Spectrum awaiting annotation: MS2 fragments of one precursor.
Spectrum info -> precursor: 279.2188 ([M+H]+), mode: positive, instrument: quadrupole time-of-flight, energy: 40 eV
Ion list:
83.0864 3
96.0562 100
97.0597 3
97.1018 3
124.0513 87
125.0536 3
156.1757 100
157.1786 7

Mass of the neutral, [M+H]+ basis: 279.2188 - 1.0073 = 278.2115 Da
Mass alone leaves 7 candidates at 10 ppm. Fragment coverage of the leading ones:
C12H27FN4O2 -1.0 ppm, 63%
C13H31N2O2P -2.8 ppm, 96%
C15H26N4O +3.1 ppm, 96%
C14H31ClN2O -3.5 ppm, 61%
Candidate C15H26N4O preferred (+3.1 ppm, RDBE 5); candidates such as C13H31N2O2P achieve the same coverage only with more heteroatom kinds.
Formulas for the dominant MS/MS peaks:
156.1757 C10H22N+, loss of C5H5N3O
124.0513 C5H6N3O+, loss of C10H21N
96.0562 C4H6N3+, loss of C11H21NO
83.0864 C6H11+, loss of C9H16N4O
Here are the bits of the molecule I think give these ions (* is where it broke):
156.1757 *N1CCCC(CC)(CC)CC1
124.0513 *C(=O)CCc1nnc[nH]1
96.0562 *CCc1nnc[nH]1
Structure: CCC1(CC)CCCN(C(=O)CCc2nnc[nH]2)CC1 (C15H26N4O).
